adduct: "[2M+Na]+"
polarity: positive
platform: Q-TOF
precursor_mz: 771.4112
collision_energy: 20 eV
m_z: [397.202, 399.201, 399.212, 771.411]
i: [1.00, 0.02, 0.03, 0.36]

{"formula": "C23H26N4O"}
